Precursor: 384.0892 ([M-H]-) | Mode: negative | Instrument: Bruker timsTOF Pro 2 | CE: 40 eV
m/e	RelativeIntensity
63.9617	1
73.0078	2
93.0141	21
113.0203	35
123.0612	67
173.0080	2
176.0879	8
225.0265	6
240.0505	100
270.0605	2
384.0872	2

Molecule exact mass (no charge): 385.0959. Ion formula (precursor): C18H17F3NO3S-. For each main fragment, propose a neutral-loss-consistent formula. 240.0505 C11H11FNO2S-, 113.0203 C6H3F2-, 93.0141 C6H2F-. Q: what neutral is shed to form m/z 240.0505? C7H6F2O. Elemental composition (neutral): C18H18F3NO3S. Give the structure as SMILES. Cc1ccc(S(=O)(=O)NC2(c3ccc(F)cc3F)CCOCC2)cc1F.
